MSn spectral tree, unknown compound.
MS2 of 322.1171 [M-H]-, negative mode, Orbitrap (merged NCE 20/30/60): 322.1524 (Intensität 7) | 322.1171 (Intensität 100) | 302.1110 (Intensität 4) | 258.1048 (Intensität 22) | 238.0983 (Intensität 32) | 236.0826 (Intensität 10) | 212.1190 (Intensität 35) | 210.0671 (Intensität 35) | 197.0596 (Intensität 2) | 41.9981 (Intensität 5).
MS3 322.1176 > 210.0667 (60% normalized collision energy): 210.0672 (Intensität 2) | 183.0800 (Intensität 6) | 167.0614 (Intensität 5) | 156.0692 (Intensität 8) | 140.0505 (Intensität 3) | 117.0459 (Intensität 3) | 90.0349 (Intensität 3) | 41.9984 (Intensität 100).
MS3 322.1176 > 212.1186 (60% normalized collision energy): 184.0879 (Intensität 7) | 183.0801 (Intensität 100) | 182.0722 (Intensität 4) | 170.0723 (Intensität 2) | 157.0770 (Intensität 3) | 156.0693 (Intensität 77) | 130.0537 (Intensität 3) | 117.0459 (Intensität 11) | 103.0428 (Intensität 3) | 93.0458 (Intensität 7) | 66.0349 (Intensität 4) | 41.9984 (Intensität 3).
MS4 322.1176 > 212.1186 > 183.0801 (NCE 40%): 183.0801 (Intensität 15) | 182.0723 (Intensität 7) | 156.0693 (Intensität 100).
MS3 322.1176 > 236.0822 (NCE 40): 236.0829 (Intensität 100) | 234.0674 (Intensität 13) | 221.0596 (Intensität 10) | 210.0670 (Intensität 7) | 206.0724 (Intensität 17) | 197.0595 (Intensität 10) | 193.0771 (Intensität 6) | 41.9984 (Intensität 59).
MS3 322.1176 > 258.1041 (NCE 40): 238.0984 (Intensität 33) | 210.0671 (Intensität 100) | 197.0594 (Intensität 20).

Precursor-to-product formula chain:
C16H15F3N3O- -(C4H7F3)-> C12H8N3O-
C16H15F3N3O- -(C3HF3O)-> C13H14N3- -(C2H5)-> C11H9N3-
C16H15F3N3O- -(C2H2F2)-> C14H13FN3O-
Formula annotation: C16H16F3N3O
Structure, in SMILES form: O=C(CC(F)(F)F)Nc1cccc(-c2cn3c(n2)CCCC3)c1
